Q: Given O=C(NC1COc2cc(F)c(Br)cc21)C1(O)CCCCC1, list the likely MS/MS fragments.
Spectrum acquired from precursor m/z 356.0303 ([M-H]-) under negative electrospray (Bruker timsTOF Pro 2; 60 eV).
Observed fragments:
strong (>30%): 78.919 [Br-]
medium (5-30%): 188.936 [C6H3BrFO-] 202.951 [C7H5BrFO-] 214.951
weak (<5%): 102.036 103.019 [C7H3O-] 213.932 [C7H2BrFNO-] 229.964 [C8H6BrFNO-]
